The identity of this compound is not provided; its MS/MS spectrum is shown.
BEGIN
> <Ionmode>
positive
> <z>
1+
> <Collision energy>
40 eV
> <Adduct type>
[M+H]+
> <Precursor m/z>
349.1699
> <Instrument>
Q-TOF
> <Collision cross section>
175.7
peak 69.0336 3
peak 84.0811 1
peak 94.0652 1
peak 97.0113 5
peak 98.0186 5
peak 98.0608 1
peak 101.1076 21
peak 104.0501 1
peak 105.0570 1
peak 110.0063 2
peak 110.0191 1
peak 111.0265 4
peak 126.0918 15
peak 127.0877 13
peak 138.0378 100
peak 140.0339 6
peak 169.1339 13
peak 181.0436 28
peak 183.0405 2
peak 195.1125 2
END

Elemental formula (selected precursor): C17H25N4O2S+
Propose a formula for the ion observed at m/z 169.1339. C9H17N2O+
Based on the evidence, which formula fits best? C17H24N4O2S
Canonical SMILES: O=C(NCc1nc(C2CC2)cs1)N1CCCN(C(=O)C2CC2)CC1
